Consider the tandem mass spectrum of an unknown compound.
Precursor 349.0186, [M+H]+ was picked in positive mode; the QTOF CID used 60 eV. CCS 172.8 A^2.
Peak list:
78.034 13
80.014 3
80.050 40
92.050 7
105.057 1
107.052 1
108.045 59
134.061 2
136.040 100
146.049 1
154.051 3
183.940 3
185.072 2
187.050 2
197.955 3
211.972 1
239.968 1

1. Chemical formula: C15H13BrN2O3
2. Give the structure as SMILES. C1CC1c1nc(C(=O)N2CCOc3c(Br)cccc32)co1
